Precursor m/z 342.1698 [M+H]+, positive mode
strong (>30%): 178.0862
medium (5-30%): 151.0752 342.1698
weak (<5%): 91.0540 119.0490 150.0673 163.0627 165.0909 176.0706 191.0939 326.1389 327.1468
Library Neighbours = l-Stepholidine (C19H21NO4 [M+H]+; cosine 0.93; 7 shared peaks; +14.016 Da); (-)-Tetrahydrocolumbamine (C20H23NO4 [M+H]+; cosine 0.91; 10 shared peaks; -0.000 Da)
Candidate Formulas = C20H23NO4 (-0.5 ppm), C14H24N5O3P (+2.5 ppm), C13H29ClN3O3P (-2.9 ppm); 22 CHNOPSFCl formulas within 5 ppm
Formula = C20H23NO4
Smiles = COc1cc2c(cc1O)CCN1Cc3c(ccc(OC)c3OC)CC21
Name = (+)-Corypalmine
Instrument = Orbitrap ID-X
Collision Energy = NCE 45
